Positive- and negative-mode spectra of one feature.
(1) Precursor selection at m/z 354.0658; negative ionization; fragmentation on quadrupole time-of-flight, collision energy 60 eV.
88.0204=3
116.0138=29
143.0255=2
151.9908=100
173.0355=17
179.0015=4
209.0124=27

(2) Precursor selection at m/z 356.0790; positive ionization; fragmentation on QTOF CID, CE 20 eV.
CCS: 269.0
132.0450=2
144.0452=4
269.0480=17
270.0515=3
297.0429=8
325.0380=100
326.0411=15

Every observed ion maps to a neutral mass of 355.0731 from 354.0658 as [M-H]-, 355.0717 from 356.0790 as [M+H]+.
Candidate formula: C18H14ClN3O3. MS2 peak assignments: from the [M-H]- precursor, 209.0124 C9H6ClN2O2-, 179.0015 C8H4ClN2O-, 173.0355 C9H5N2O2-, 151.9908 C7H3ClNO-, 116.0138 C7H2NO-. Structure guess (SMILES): Clc1ccc(C(=O)NC)c(NC(=O)c2cc(-c3ccccc3)no2)c1.
